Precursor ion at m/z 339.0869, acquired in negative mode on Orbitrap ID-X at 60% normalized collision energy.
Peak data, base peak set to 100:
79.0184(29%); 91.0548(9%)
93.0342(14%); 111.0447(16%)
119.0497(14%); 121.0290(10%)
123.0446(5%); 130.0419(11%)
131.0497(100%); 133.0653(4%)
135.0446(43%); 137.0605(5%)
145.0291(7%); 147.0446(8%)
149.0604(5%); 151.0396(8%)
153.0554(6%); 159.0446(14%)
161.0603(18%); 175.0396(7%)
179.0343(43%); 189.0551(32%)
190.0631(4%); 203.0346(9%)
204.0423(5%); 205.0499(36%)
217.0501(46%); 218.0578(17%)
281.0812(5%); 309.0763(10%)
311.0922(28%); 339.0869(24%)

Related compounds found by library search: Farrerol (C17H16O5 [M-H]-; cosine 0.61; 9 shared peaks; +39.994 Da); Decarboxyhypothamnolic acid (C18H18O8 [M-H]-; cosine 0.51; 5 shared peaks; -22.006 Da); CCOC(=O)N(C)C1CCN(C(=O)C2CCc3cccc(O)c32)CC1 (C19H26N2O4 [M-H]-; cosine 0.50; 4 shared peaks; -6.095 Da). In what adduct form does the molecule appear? [M-H]-. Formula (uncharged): C19H16O6. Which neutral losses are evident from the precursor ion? CO (carbon monoxide) to 311.0922. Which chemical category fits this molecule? Phenylpropanoids and polyketides / Homoisoflavonoids. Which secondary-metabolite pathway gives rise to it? Polyketides > Chromanes > Chromones. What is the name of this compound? Methylophiopogonone A. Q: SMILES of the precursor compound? Cc1c(O)c(C)c2occ(Cc3ccc4c(c3)OCO4)c(=O)c2c1O. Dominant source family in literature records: Asparagaceae.
